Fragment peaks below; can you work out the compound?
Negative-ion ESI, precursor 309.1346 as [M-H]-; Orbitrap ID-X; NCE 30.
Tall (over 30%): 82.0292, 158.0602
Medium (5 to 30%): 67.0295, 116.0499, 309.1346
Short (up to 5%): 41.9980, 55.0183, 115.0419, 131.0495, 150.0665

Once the [M-H]- adduct is accounted for, M = 309.1346 + 1.0073 = 310.1419 Da.
We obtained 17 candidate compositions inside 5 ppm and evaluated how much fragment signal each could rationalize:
C10H15FN10O +1.4 ppm, 100%
C17H18N4O2 -3.5 ppm, 100%
C8H20FN8O2P -3.9 ppm, 91%
C9H20ClFN8O -4.5 ppm, 88%
Equal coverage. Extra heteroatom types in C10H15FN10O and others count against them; C17H18N4O2 stands (-3.5 ppm, RDBE 11).
The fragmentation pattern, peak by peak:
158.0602 C10H8NO-, loss of C7H9N3O
150.0665 C7H8N3O-, loss of C10H9NO
116.0499 C8H6N-, loss of C9H11N3O2
82.0292 C4H4NO-, loss of C13H13N3O
67.0295 C3H3N2-, loss of C14H14N2O2
For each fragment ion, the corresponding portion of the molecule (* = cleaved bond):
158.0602 *c1c(-c2ccccc2)noc1C
150.0665 *C(=O)NCCCn1ccnc1
82.0292 *c1noc(C)c1*
67.0295 *n1ccnc1
What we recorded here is N-[3-(1H-imidazol-1-yl)propyl]-5-methyl-3-phenyl-1,2-oxazole-4-carboxamide, with formula C17H18N4O2 and SMILES c1(-c2ccccc2)noc(C)c1C(=O)NCCCn1ccnc1.
